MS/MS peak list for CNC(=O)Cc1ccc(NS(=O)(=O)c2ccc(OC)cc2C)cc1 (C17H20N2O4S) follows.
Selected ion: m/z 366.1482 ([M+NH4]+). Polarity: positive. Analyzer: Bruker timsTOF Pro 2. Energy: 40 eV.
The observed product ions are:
# INTENSE [30-100%]
106.0668 [C7H8N+], 121.0659 [C8H9O+]
# MODERATE [5-30%]
107.0635, 137.0602, 163.1014, 185.0206, 185.0262 [C8H9O3S+], 185.0300
Ion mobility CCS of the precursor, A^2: 186.6
